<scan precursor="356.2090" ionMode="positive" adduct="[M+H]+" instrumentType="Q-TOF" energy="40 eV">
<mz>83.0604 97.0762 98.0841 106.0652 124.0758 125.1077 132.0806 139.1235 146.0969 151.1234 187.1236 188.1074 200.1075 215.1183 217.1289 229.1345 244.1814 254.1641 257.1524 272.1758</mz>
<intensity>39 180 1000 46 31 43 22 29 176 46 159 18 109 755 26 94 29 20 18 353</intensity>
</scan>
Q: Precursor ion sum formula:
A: C19H26N5O2+
Q: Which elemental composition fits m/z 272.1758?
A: C16H22N3O+
Q: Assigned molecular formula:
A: C19H25N5O2
Q: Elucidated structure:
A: Cc1nnc(CN2CCN(C3CCCN(c4ccccc4)C3=O)CC2)o1
